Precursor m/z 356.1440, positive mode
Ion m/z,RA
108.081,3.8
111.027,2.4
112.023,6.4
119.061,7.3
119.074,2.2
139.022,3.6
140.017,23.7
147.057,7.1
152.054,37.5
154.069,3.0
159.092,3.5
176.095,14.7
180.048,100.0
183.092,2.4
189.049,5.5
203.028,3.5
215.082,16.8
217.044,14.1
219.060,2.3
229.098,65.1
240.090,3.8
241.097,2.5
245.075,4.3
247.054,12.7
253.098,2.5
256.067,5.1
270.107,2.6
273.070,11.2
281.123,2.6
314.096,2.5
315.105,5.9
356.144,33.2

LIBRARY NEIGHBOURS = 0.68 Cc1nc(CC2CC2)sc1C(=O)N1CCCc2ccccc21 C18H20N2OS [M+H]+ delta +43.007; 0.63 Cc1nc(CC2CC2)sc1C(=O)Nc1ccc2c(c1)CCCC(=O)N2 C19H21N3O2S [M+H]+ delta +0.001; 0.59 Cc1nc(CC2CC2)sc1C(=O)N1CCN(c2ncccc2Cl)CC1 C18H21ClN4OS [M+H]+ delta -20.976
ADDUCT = [M+H]+
FORMULA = C19H21N3O2S
FRAGMENTS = 180.048 C9H10NOS+; 152.054 C8H10NS+; 140.017 C6H6NOS+
SMILES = Cc1nc(CC2CC2)sc1C(=O)N1CC(C)C(=O)Nc2ccccc21
INSTRUMENT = Bruker timsTOF Pro 2
COLLISION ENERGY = 40 eV
